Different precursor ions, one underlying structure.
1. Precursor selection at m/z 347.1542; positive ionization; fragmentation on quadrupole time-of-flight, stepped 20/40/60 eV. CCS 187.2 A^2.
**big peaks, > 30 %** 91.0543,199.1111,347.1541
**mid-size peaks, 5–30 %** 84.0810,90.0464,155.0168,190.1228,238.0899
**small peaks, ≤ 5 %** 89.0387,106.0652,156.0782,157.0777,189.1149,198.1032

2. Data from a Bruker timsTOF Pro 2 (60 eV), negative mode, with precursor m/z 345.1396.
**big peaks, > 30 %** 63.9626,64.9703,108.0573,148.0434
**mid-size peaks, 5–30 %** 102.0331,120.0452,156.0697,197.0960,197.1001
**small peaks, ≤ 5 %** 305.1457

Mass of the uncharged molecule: 346.1469 from 347.1542 as [M+H]+, 346.1469 from 345.1396 as [M-H]-.
- What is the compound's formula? C17H22N4O2S
- Peak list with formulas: from the [M-H]- precursor, 148.0434 C5H10NO2S-; 108.0573 C5H6N3-; 102.0331 C7H4N-; 64.9703 HO2S-; 63.9626 O2S-
- Give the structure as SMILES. Cc1nccc(NCc2cccc(S(=O)(=O)N3CCCCC3)c2)n1
